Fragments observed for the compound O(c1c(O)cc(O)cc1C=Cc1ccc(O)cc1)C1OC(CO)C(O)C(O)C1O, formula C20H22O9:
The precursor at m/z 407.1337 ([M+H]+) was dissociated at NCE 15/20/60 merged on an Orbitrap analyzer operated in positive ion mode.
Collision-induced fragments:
strong (>30%): 245.081
medium (5-30%): 123.044 125.023 133.028 151.039 181.064 199.075 227.070
weak (<5%): 55.018 69.033 85.028 97.028 107.049 121.064
